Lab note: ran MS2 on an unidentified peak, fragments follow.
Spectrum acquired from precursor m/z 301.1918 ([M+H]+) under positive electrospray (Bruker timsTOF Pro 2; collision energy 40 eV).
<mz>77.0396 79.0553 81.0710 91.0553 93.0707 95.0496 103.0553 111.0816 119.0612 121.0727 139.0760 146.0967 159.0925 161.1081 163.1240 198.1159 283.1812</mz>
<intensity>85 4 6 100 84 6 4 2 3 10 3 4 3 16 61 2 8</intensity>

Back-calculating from [M+H]+, 301.1918 - 1.0073 yields a neutral mass of 300.1845 Da.
10 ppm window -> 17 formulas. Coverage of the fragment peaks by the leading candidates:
C11H24N8S +0.2 ppm, 92%
C18H24N2O2 +2.5 ppm, 98%
C11H21FN8O +7.6 ppm, 96%
Result: C18H24N2O2 (+2.5 ppm, RDBE 8). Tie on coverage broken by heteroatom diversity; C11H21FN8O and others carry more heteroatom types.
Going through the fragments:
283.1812 C18H23N2O+, loss of water (H2O)
163.1240 C10H15N2+, loss of C8H10O2
161.1081 C10H13N2+, loss of C8H12O2
95.0496 C6H7O+, loss of C12H18N2O
93.0707 C7H9+, loss of C11H16N2O2
91.0553 C7H7+, loss of C11H18N2O2
81.0710 C6H9+, loss of C12H16N2O2
79.0553 C6H7+, loss of C12H18N2O2
77.0396 C6H5+, loss of C12H20N2O2; phenyl
Parts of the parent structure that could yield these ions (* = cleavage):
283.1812 *CCC1(CC*)CC1C(=O)Nc1ccccc1N1CCCC1
163.1240 *Nc1ccccc1N1CCCC1
161.1081 *Nc1ccccc1N1CCCC1
79.0553 *c1ccccc1*
Assigned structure O=C(Nc1ccccc1N1CCCC1)C1CC12CCOCC2; molecular formula C18H24N2O2.
